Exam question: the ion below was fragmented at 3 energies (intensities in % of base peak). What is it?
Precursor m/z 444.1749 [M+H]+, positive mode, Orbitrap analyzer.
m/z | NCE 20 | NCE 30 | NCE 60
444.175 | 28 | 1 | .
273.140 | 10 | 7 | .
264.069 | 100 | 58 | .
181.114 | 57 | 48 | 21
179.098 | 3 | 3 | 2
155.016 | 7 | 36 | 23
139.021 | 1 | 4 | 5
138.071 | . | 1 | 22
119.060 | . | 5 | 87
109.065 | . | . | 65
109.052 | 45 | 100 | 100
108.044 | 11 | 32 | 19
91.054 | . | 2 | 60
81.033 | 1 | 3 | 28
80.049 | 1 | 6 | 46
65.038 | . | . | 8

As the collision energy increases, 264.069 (C13H14NO3S+) gives way to 109.052 (C6H7NO+) as the dominant ion.
Fragments: 264.069 C13H14NO3S+; 181.114 C10H14FN2+; 155.016 C7H7O2S+; 138.071 C8H9FN+; 119.060 C7H7N2+; 109.052 C6H7NO+; 108.044 C6H6NO+; 91.054 C7H7+
Formula: C23H26FN3O3S
Smiles: Cc1ccc(S(=O)(=O)NCC(c2ccco2)N2CCN(c3ccccc3F)CC2)cc1
